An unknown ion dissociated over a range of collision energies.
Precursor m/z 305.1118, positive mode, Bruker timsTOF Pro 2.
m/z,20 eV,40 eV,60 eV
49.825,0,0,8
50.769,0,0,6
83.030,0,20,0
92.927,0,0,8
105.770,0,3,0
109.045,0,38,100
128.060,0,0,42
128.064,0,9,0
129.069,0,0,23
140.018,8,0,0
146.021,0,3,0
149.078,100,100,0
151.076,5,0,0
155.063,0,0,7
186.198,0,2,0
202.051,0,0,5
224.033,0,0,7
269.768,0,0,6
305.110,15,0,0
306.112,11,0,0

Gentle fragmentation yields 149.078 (C10H10F+) as the main ion, while stronger fragmentation makes 109.045 (C7H6F+) the main ion.
{"adduct": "[M+H]+", "fragments": "149.078 C10H10F+, 129.069 C10H9+, 109.045 C7H6F+", "formula": "C16H17FN2OS", "smiles": "Cc1nc(CC(=O)NC(c2ccc(F)cc2)C2CC2)cs1"}
